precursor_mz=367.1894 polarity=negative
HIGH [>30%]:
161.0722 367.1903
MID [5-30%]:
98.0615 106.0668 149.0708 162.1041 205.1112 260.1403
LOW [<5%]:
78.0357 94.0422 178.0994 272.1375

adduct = [M-H]-
formula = C19H24N6O2
fragments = 260.1403 C14H18N3O2-; 205.1112 C10H13N4O-; 178.0994 C9H12N3O-; 162.1041 C9H12N3-; 161.0722 C9H9N2O-; 149.0708 C8H9N2O-; 106.0668 C7H8N-; 98.0615 C5H8NO-
smiles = O=C(CCNC(=O)C1CCCN(c2ncccn2)C1)NCc1cccnc1
name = N-[(pyridin-3-yl)methyl]-3-{[1-(pyrimidin-2-yl)piperidin-3-yl]formamido}propanamide
instrument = Bruker timsTOF Pro 2
collision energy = stepped 20/40/60 eV
ccs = 194.0
